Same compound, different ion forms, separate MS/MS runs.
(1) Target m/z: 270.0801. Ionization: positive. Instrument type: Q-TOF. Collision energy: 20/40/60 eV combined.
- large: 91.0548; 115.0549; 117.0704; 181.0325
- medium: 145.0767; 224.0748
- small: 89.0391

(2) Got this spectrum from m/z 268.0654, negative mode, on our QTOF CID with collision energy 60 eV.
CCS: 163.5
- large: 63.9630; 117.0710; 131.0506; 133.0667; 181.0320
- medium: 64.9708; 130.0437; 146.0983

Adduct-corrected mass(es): 269.0728 from 270.0801 as [M+H]+, 269.0727 from 268.0654 as [M-H]-.
Composition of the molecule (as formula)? C12H15NO4S. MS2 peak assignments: from the [M-H]- precursor, 181.0320 C9H9O2S-; 117.0710 C9H9-; 64.9708 HO2S-; 63.9630 O2S-. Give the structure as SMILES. CN(CC(=O)O)S(=O)(=O)c1ccc2c(c1)CCC2.
